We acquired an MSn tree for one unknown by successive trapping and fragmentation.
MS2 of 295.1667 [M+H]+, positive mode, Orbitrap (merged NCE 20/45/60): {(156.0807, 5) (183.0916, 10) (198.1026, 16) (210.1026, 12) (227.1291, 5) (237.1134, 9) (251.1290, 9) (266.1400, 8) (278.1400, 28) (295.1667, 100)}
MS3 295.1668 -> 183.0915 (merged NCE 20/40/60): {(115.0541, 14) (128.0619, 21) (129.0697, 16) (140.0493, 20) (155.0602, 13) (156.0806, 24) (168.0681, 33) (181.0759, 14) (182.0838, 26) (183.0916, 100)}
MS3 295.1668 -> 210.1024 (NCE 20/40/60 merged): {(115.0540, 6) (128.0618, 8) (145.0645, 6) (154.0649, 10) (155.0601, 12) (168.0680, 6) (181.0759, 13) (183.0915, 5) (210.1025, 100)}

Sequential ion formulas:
C16H19N6+ -(C4H8N4)-> C12H11N2+
formula	C16H18N6
smiles	Cc1cc(-c2ccnc(Nc3cnn(C)c3)n2)ccc1CN
